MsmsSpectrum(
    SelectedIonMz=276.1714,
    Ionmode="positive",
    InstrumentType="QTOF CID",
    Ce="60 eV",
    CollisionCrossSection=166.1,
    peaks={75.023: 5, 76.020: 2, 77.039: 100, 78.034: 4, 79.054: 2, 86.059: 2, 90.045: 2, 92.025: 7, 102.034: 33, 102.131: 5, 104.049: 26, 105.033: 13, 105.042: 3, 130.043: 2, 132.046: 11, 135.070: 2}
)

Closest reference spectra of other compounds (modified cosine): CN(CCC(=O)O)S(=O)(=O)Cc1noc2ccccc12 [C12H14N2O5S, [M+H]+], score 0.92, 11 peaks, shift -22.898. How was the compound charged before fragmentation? [M+H]+. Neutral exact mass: 275.1634. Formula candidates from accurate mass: C12H22FN3O3 (-1.4 ppm), C15H21N3O2 (+2.7 ppm), C13H26NO3P (-3.3 ppm), C10H22ClN7 (+5.8 ppm), C12H25N3O2S (-9.5 ppm); 9 CHNOPSFCl formulas within 10 ppm. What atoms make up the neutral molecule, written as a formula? C15H21N3O2. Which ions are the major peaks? 132.046 C8H6NO+; 104.049 C7H6N+; 102.034 C7H4N+; 78.034 C5H4N+; 77.039 C6H5+. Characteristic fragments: 77.039 = phenyl. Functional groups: urea; benzene ring. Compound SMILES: n1oc2ccccc2c1CNC(=O)N(CCC)CCC.
